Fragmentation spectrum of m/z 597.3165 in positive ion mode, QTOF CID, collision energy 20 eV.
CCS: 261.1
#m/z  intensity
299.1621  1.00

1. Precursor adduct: [2M+H]+
2. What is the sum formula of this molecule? C15H18N6O
3. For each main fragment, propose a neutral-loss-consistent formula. 299.1621 C15H19N6O+
